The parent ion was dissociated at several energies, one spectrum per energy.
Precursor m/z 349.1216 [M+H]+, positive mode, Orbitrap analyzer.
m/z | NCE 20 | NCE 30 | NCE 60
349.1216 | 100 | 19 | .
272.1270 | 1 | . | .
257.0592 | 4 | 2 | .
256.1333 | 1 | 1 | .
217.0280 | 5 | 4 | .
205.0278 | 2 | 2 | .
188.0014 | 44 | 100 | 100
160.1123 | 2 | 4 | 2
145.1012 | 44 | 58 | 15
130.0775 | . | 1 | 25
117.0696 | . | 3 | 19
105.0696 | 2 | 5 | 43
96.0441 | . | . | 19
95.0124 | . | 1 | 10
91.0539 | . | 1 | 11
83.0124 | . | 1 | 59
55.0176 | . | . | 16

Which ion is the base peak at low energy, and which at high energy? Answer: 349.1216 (C17H21N2O4S+) and 188.0014 (C6H6NO4S+), respectively.
Provide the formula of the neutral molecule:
C17H20N2O4S
SMILES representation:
CNS(=O)(=O)c1cc(C(=O)N2CCC(c3ccccc3C)C2)co1
